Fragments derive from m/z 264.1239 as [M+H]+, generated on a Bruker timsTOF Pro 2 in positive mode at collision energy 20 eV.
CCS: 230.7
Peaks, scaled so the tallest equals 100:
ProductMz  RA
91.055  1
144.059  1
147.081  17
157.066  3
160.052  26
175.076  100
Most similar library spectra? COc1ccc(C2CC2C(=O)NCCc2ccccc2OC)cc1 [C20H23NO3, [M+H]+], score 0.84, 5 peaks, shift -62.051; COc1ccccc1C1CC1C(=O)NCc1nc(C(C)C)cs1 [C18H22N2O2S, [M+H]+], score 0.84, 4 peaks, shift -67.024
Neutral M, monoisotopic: 263.1158
Candidate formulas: C7H14F5N5 (-1.2 ppm), C14H17NO4 (+3.3 ppm), C12H22FNS2 (-4.4 ppm), C15H18FNS (+8.5 ppm), C11H21NO4S (-9.5 ppm); 16 CHNOPSFCl formulas within 10 ppm
Which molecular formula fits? C14H17NO4
Formula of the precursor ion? C14H18NO4+
Major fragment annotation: 175.076 C11H11O2+; 160.052 C10H8O2+; 147.081 C10H11O+
Suggested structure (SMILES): COc1ccccc1C1CC1C(=O)NC(C)C(=O)O
